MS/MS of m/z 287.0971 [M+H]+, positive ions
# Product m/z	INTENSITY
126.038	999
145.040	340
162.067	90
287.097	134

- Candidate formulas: C15H20Cl2O (+2.5 ppm), C14H14N4OS (+3.5 ppm), C10H22O5S2 (-3.6 ppm), C11H18N4OS2 (-8.3 ppm); 39 CHNOPSFCl formulas within 10 ppm
- what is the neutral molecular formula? C14H14N4OS
- Deduced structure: Cc1cnc(C(C)NC(=O)c2cccc3cn[nH]c23)s1
- MS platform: Bruker timsTOF Pro 2
- CE: 20 eV
